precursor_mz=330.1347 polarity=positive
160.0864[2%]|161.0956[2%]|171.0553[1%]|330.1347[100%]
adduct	[M+H]+
formula	C19H15N5O
smiles	O=C(Nc1cccc2ncccc12)c1ccc2nc(C3CC3)cn2n1
instrument	Orbitrap ID-X
collision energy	NCE 20%
